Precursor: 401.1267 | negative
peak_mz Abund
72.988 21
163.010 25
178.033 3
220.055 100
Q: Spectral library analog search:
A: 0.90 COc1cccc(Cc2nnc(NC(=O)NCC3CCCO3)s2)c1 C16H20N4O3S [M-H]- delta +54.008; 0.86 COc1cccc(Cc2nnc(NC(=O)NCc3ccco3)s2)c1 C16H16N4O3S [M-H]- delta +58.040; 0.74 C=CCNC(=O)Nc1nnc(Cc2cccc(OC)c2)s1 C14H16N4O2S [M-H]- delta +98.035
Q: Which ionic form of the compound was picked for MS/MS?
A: [M-H]-
Q: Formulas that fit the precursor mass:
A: C17H21F3N4O2S (+0.6 ppm), C12H19FN10O3S (-1.6 ppm), C20H20F2N4OS (+3.5 ppm), C10H15F5N10O2 (+10.0 ppm); 164 CHNOPSFCl formulas within 10 ppm
Q: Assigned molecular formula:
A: C17H21F3N4O2S
Q: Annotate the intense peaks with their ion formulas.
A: 220.055 C10H10N3OS-
Q: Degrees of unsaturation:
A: 8
Q: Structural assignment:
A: COc1cccc(Cc2nnc(NC(=O)NC(C(C)(C)C)C(F)(F)F)s2)c1
Q: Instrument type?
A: Bruker timsTOF Pro 2
Q: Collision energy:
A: 40 eV
Q: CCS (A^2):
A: 199.1
